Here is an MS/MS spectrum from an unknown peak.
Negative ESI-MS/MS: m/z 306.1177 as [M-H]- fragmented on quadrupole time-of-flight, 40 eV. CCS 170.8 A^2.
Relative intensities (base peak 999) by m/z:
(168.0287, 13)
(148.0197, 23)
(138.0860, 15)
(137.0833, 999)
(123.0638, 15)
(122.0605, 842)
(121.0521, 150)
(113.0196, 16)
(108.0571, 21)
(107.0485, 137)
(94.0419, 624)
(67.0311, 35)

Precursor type [M-H]-; M(neutral) = 306.1177 + 1.0073 = 307.1250 Da.
Of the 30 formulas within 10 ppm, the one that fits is C14H15F2N5O (+1.7 ppm, RDBE 9).
Given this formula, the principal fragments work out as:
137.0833 C6H9N4-, loss of C8H5F2NO
121.0521 C5H5N4-, loss of C9H9F2NO
Fragment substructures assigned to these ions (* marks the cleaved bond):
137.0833 *Nc1cncnc1N(C)C
Structure: CN(C)c1ncncc1NC(=O)NCc1cc(F)ccc1F (C14H15F2N5O).
